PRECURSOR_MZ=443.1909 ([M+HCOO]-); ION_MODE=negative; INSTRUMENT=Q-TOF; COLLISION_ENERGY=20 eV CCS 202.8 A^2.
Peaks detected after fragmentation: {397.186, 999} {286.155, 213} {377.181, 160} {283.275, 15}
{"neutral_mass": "398.1930", "formula": "C19H25F3N4O2", "fragments": "397.186 C19H24F3N4O2-; 286.155 C16H20N3O2-", "smiles": "O=C(NC1CCCc2cn(C3CCCC3)nc21)C1CC(=O)N(CC(F)(F)F)C1"}
